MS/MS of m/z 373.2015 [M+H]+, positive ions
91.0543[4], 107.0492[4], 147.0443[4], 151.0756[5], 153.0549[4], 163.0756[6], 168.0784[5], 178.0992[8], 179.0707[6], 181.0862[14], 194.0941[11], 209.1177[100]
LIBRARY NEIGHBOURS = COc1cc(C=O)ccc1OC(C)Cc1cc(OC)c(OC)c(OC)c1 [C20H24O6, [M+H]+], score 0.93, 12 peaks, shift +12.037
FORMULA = C22H28O5
PRECURSOR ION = C22H29O5+
FRAGMENTS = 209.1177 C12H17O3+, 194.0941 C11H14O3+, 181.0862 C10H13O3+
DIAGNOSTIC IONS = 107.0492 = hydroxybenzyl, 91.0543 = benzyl/tropylium
RDBE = 9
CLASS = Benzene and substituted derivatives / Phenylpropanes
GROUPS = methoxy, benzene ring
SMILES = COc1c(OC)cc(CC(C)Oc2ccc(CC=C)cc2OC)cc1OC
INSTRUMENT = Orbitrap ID-X
COLLISION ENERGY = stepped or merged NCE 20/30/60
